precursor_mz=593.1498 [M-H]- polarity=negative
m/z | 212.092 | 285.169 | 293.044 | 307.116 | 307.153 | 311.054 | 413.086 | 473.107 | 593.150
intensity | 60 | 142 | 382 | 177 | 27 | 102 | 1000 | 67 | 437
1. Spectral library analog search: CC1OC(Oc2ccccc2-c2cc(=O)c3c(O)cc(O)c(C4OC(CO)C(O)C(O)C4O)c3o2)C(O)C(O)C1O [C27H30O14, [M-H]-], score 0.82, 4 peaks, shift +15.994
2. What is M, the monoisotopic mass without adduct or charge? 594.1585
3. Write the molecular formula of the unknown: C27H30O15
4. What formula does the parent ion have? C27H29O15-
5. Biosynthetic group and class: Shikimates and Phenylpropanoids / Flavonoids
6. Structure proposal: O=c1cc(-c2ccc(O)cc2)oc2c(C3OC(CO)C(O)C(O)C3OC3OC(CO)C(O)C(O)C3O)c(O)cc(O)c12
7. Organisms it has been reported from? Cannabis sativa, Trollius ledebouri, Adonis aleppica
8. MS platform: Orbitrap ID-X
9. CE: NCE 20
